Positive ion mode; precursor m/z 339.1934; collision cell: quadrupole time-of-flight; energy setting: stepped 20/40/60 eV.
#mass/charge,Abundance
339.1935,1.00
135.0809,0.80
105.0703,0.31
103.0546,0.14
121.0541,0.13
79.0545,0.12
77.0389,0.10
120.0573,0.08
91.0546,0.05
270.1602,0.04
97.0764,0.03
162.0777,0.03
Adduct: [M+H]+
Candidate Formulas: C18H22N6O (+1.8 ppm), C14H27FN2O6 (+2.4 ppm), C16H32FO2PS (+4.9 ppm), C12H24F2N6O3 (-4.9 ppm); 36 CHNOPSFCl formulas within 10 ppm
Formula: C18H22N6O
Fragments: 135.0809 C9H11O+; 105.0703 C8H9+; 103.0546 C8H7+; 79.0545 C6H7+; 77.0389 C6H5+
Diagnostic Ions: 91.0546 = benzyl/tropylium; 77.0389 = phenyl
Smiles: COc1ccc(CCN2CCN(c3ccc4nncn4n3)CC2)cc1
Name: 1-[2-(4-methoxyphenyl)ethyl]-4-{[1,2,4]triazolo[4,3-b]pyridazin-6-yl}piperazine
